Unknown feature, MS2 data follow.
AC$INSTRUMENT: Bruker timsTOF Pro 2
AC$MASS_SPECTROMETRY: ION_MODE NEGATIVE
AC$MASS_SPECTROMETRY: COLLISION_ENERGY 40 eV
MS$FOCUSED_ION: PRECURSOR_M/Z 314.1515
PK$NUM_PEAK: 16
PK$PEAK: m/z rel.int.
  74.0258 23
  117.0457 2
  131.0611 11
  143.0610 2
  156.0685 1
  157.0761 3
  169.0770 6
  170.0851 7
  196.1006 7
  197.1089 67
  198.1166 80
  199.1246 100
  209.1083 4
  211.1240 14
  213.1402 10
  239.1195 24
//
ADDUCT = [M-H]-
FORMULA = C17H21N3O3
SMILES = O=C(O)CNC(=O)Cn1c(C2CCCCC2)nc2ccccc21
